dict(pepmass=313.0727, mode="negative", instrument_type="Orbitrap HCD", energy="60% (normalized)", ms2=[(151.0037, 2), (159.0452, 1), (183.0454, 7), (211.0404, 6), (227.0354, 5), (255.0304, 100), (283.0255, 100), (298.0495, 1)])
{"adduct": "[M-H]-", "neutral_mass": "314.0790", "precursor_ion": "C17H13O6-", "fragments": "283.0255 C15H7O6-, 255.0304 C14H7O5-", "diagnostic_ions": "151.0037 = flavonoid A-ring RDA ion (1,3A-)", "formula": "C17H14O6", "rdbe": "11", "class": "Phenylpropanoids and polyketides / Flavonoids", "np_class": "Shikimates and Phenylpropanoids; Flavonoids; Flavonols", "groups": "phenol, methoxy, benzene ring", "smiles": "COc1c(-c2ccc(O)cc2)oc2cc(OC)cc(O)c2c1=O", "name": "Kumatakenin"}
